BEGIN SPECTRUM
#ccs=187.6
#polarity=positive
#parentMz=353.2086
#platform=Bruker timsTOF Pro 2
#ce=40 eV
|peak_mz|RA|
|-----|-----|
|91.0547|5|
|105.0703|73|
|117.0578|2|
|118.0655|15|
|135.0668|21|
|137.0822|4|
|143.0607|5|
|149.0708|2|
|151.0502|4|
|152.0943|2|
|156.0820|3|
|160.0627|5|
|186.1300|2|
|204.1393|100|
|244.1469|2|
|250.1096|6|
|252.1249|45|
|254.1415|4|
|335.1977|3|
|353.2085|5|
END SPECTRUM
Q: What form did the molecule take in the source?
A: [M+H]+
Q: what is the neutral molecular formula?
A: C19H24N6O
Q: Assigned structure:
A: C1CN(Cc2ccccc2CNc2ccc3nnc(C)n3n2)CCC1O
Q: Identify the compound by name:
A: 1-({2-[({3-methyl-[1,2,4]triazolo[4,3-b]pyridazin-6-yl}amino)methyl]phenyl}methyl)piperidin-4-ol
